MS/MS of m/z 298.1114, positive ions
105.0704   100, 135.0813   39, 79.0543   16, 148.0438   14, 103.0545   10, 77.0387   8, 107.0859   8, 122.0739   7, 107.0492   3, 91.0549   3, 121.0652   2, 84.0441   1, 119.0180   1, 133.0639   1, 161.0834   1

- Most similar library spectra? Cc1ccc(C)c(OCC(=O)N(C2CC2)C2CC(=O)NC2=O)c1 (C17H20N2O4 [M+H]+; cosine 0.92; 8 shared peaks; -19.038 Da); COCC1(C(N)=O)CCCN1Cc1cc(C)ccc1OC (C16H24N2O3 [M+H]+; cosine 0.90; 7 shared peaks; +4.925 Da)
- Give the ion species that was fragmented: [M+H]+
- what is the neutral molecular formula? C14H19NO4S
- Annotated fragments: 135.0813 C9H11O+, 105.0704 C8H9+, 79.0543 C6H7+
- Report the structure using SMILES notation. Cc1ccc(OCC(=O)NC2CCS(=O)(=O)C2)c(C)c1
- Instrument: Bruker timsTOF Pro 2
- CE: 40 eV
- Collision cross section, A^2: 172.5
